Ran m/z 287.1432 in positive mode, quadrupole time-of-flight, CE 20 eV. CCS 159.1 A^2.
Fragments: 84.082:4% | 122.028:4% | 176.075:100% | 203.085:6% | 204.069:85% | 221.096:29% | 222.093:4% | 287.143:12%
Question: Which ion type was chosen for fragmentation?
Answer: [M+H]+
Question: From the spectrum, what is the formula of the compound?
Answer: C13H22N2O3S
Question: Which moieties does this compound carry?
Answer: amide; sulfonamide; piperidine; alkyne
Question: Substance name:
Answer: 1-(ethanesulfonyl)-N-(2-methylbut-3-yn-2-yl)piperidine-3-carboxamide
Question: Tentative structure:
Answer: C#CC(C)(C)NC(=O)C1CCCN(S(=O)(=O)CC)C1
